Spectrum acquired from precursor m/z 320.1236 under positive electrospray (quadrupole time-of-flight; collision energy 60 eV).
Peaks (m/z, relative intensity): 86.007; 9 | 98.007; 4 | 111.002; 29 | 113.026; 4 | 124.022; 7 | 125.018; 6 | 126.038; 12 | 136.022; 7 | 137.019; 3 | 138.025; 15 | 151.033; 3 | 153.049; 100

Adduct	[M+H]+
Formula	C16H18FN3OS
Name	N-[(3-fluorophenyl)methyl]-N-methyl-1-(1,3-thiazol-2-yl)pyrrolidine-2-carboxamide
Smiles	CN(Cc1cccc(F)c1)C(=O)C1CCCN1c1nccs1
